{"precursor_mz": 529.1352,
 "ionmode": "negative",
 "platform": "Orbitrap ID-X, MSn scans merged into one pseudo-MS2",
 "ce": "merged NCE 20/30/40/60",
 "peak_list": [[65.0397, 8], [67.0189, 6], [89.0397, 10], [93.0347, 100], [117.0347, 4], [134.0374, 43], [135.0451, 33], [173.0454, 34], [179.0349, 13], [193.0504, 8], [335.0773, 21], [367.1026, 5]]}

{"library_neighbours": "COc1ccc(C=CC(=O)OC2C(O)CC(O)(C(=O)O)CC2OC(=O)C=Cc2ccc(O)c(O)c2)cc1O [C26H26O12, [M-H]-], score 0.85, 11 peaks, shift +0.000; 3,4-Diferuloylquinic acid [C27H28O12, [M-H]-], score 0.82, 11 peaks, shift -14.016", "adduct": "[M-H]-", "neutral_mass": "530.1424", "formula": "C26H26O12", "diagnostic_ions": "179.0349 = caffeate", "rdbe": "14", "class": "Organooxygen compounds", "groups": "carboxylic acid, ester, phenol, alcohol, methoxy, benzene ring", "smiles": "COc1cc(C=CC(=O)OC2CC(O)(C(=O)O)CC(O)C2OC(=O)C=Cc2ccc(O)c(O)c2)ccc1O", "name": "4-Caffeoyl-5-feruloylquinic acid", "main_family": "Rubiaceae"}
